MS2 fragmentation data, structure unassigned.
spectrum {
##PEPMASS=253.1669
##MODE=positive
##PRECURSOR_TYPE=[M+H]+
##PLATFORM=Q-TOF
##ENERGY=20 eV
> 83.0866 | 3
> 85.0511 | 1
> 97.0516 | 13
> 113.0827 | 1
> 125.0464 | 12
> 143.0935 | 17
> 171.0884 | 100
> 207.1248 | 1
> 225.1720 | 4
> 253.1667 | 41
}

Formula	C12H20N4O2
Smiles	c1(NC(=O)COCC)ncn(C2CCCCC2)n1
